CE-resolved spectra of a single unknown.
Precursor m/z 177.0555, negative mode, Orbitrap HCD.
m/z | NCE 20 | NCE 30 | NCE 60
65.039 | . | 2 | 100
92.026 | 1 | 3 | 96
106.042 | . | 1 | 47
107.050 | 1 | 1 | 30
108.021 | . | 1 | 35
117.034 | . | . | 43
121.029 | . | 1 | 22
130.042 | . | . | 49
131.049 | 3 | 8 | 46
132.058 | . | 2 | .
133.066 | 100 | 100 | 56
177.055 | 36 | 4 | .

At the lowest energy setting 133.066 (C9H9O-) is the base peak; at the highest, 65.039 (C5H5-) is.
- Note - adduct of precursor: [M-H]-
- Which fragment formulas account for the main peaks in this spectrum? 133.066 C9H9O-; 131.049 C9H7O-; 130.042 C9H6O-; 117.034 C8H5O-; 107.050 C7H7O-; 106.042 C7H6O-; 92.026 C6H4O-; 65.039 C5H5-
- Give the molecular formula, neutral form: C10H10O3
- In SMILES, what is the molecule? OC(=O)C1CC1c1cccc(O)c1
